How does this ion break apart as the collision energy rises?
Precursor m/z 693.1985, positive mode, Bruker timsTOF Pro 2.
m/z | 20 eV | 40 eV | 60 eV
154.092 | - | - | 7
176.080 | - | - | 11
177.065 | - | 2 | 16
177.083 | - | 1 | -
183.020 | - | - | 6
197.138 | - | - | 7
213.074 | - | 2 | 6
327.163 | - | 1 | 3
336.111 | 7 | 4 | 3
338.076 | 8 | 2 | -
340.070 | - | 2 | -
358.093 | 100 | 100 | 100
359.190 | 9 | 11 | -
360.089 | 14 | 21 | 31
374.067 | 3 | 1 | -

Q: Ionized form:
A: [2M+Na]+
Q: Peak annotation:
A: 176.080 C7H11N3NaO+
Q: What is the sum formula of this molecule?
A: C16H18ClN3O3
Q: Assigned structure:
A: Cc1cc(C)n(CC(=O)NC(CC(=O)O)c2ccccc2Cl)n1
